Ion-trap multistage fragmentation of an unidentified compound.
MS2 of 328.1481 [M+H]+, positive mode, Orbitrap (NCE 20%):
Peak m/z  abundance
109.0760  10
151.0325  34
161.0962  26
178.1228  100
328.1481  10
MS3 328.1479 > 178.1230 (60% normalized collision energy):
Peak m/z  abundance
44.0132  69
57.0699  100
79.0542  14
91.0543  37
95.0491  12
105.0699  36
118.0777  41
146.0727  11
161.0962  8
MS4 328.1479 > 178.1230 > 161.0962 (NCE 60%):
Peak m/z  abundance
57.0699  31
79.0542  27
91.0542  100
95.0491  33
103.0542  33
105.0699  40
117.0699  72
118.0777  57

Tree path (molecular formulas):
C18H22N3OS+ -(C7H6N2S)-> C11H16NO+ -(H3N)-> C11H13O+
Which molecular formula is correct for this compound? C18H21N3OS. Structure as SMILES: CC(C)(C)c1ccc(C(=O)NC(=S)Nc2ccc(N)cc2)cc1. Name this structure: Tenovin-3.
